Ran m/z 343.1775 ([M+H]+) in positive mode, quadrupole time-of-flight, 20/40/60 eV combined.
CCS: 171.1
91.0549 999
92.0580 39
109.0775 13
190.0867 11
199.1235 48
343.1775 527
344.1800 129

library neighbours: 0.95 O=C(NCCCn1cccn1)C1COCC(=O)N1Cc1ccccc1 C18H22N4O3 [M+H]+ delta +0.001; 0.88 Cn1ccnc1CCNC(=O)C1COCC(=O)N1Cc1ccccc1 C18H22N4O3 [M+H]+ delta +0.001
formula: C18H22N4O3
rdbe: 10
smiles: Cn1cc(CCNC(=O)C2COCC(=O)N2Cc2ccccc2)cn1
